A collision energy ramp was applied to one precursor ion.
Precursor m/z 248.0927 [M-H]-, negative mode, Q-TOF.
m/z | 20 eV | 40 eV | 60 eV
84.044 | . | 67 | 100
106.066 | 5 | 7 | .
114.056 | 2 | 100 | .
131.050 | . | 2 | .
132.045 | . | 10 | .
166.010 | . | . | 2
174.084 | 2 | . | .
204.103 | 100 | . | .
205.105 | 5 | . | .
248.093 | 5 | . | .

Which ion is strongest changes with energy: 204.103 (C12H14NO2-) at the low end, 84.044 (C4H6NO-) at the high end.
FRAGMENTS: 204.103 C12H14NO2-; 114.056 C5H8NO2-; 84.044 C4H6NO-
FORMULA: C13H15NO4
SMILES: Cc1ccc(NC(=O)C2CCOC2)cc1C(=O)O
NAME: 2-methyl-5-(oxolane-3-amido)benzoic acid
